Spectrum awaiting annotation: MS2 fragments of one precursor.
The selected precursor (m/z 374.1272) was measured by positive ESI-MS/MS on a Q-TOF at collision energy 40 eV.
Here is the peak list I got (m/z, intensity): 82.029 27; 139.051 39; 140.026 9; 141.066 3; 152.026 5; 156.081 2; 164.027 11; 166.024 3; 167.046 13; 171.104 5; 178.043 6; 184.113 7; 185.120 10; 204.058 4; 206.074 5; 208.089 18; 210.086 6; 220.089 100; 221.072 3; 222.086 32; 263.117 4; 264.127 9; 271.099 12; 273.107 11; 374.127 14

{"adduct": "[M+H]+", "neutral_mass": "373.1193", "fragments": "220.089 C13H15ClN+, 208.089 C12H15ClN+, 139.051 C6H7N2O2+", "formula": "C19H20ClN3O3", "groups": "amide, benzene ring, pyrimidine, aryl chloride", "smiles": "Cn1c(=O)ccn(CC(=O)N2CC3(CCCC3)c3cccc(Cl)c32)c1=O"}
